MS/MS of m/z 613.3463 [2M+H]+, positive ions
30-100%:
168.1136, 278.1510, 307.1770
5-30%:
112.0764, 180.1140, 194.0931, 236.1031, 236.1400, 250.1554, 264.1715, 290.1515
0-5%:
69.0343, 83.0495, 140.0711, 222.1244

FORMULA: C15H22N4O3
FRAGMENTS: 307.1770 C15H23N4O3+, 278.1510 C14H20N3O3+, 250.1554 C13H20N3O2+, 168.1136 C8H14N3O+, 112.0764 C6H10NO+
SMILES: CC1CC(=O)NCC1C(=O)N1CCC(Cc2ncon2)CC1
INSTRUMENT: Bruker timsTOF Pro 2
COLLISION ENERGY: 60 eV
CCS: 242.8
